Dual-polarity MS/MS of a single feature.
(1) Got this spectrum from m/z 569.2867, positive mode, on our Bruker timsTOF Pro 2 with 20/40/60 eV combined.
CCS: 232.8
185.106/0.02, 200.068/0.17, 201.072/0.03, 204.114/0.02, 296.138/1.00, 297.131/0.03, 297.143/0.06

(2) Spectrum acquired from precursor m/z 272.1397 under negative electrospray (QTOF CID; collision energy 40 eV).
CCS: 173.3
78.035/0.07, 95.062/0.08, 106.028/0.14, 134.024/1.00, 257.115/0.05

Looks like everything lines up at 273.1487 from 569.2867 as [2M+Na]+, 273.1470 from 272.1397 as [M-H]- neutral.
- Elemental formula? C15H19N3O2
- Fragmentation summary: from the [M-H]- precursor, 257.115 C14H15N3O2-; 134.024 C7H4NO2-; 106.028 C6H4NO-; 95.062 C5H7N2-; 78.035 C5H4N-
- Assigned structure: COc1ccc(NC(=O)CCn2nc(C)cc2C)cc1
